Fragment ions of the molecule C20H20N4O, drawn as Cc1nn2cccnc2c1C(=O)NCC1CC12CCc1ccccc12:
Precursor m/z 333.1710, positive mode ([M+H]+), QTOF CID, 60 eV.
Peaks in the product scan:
160.051 100
105.045 67
132.056 36
79.030 13
117.032 7
106.044 7
78.034 5
91.030 2
